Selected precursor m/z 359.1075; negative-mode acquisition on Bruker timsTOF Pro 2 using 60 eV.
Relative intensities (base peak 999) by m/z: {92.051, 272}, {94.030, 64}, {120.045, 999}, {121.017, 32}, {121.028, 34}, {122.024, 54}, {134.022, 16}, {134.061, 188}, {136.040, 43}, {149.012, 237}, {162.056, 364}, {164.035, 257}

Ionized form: [M-H]-
Which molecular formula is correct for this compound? C18H20N2O4S
Which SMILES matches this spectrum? COc1ccc(NC(C)=O)cc1S(=O)(=O)N1CCCc2ccccc21
Compound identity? N-[4-methoxy-3-(1,2,3,4-tetrahydroquinoline-1-sulfonyl)phenyl]acetamide
